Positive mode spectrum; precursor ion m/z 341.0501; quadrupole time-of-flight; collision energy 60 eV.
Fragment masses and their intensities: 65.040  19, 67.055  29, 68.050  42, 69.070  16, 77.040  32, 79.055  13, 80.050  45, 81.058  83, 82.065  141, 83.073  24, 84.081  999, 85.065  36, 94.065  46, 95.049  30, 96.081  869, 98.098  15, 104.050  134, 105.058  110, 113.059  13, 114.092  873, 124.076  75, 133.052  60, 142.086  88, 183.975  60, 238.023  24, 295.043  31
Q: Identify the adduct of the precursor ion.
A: [M+H]+
Q: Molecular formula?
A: C14H17BrN2O3
Q: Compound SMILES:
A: CC1(C(=O)O)CCCN1CC(=O)Nc1ccc(Br)cc1
